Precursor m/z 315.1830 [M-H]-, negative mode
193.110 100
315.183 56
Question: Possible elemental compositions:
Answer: C9H26ClFN8O (+0.2 ppm), C17H24N4O2 (+1.1 ppm), C16H28O6 (+5.3 ppm), C13H20N10 (+9.6 ppm); 19 CHNOPSFCl formulas within 10 ppm
Question: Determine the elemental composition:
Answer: C17H24N4O2
Question: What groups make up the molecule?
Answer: amide, piperidine, pyrazole
Question: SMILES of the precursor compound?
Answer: NC(=O)c1cn[nH]c1C1CCCCN1C(=O)CC1=CCCCC1
Question: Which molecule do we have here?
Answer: 5-{1-[2-(cyclohex-1-en-1-yl)acetyl]piperidin-2-yl}-1H-pyrazole-4-carboxamide
Question: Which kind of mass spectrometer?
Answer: Bruker timsTOF Pro 2
Question: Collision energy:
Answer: 20 eV
Question: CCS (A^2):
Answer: 174.9
